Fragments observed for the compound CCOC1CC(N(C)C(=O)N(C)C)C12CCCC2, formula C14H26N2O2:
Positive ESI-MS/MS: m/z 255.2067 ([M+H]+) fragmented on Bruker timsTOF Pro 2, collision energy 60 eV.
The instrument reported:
mz | 107.0853 | 105.0697 | 91.0546 | 81.0699 | 79.0544 | 77.0386 | 72.0446 | 65.0385
RA | 2 | 5 | 32 | 10 | 81 | 59 | 100 | 3
ion | C8H11+ | C8H9+ | C7H7+ | C6H9+ | C6H7+ | C6H5+ | C3H6NO+ | C5H5+
Ion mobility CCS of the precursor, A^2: 157.6
